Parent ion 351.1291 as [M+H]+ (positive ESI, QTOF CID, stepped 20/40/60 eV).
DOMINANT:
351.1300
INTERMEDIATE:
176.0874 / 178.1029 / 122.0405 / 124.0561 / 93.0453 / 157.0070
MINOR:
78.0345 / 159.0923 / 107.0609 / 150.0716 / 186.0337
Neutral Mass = 350.1213
Precursor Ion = C16H20FN4O2S+
Fragments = 178.1029 C11H13FN+; 176.0874 C11H11FN+; 157.0070 C5H5N2O2S+; 124.0561 C7H7FN+; 122.0405 C7H5FN+
Formula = C16H19FN4O2S
Rdbe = 9
Groups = aniline nitrogen; sulfonamide; benzene ring; pyridine; pyrrolidine; aryl fluoride
Smiles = NS(=O)(=O)c1cccnc1NCC1CCN(c2ccccc2F)C1
